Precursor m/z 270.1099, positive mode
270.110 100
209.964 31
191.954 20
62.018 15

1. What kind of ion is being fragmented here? [M+Na]+
2. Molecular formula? C14H17NO3
3. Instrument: Orbitrap ID-X
4. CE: NCE 20
